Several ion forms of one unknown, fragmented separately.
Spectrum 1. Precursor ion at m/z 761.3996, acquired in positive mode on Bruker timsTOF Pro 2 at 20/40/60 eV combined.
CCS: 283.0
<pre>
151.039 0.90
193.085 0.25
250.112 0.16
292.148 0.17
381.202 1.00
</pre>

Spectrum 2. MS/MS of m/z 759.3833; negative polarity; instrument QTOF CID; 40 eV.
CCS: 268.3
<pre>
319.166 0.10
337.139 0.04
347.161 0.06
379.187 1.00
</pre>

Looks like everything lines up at 380.1962 from 761.3996 as [2M+H]+, 380.1953 from 759.3833 as [2M-H]- neutral.
What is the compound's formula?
C19H28N2O6
What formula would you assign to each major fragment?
from the [2M-H]- precursor, 379.187 C19H27N2O6-, 347.161 C18H23N2O5-, 337.139 C16H21N2O6-, 319.166 C17H23N2O4-
Give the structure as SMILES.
C1C(CN(C)CC(=O)O)OCCN1C(=O)c1ccc(OC(C)C)c(OC)c1
